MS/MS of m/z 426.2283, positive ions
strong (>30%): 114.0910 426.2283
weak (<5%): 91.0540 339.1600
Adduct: [M+H]+
Candidate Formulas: C18H37ClN3O4P (0.0 ppm), C26H27N5O (-1.3 ppm), C18H29ClFN9 (-1.9 ppm), C15H32FN7O4S (-2.4 ppm); 36 CHNOPSFCl formulas within 5 ppm
Formula: C26H27N5O
Name: 2-benzyl-3-methyl-1-{[2-(morpholin-4-yl)ethyl]amino}pyrido[1,2-a]benzimidazole-4-carbonitrile
Smiles: c1(C#N)c(C)c(Cc2ccccc2)c(NCCN2CCOCC2)n2c1nc1ccccc12
Instrument: Orbitrap ID-X
Collision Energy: NCE 20
